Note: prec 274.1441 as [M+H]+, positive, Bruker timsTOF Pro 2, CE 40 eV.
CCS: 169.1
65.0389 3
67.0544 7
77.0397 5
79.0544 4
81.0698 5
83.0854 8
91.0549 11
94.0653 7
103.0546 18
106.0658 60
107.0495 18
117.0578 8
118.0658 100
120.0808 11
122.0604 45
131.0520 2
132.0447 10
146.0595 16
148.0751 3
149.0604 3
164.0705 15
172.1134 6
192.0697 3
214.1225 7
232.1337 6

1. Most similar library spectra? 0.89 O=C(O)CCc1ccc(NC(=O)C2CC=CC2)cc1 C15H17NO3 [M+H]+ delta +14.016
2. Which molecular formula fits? C16H19NO3
3. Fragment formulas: 122.0604 C7H8NO+, 118.0658 C8H8N+, 107.0495 C7H7O+, 106.0658 C7H8N+, 103.0546 C8H7+
4. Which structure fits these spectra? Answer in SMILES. O=C(O)CCc1ccc(NC(=O)CC2C=CCC2)cc1
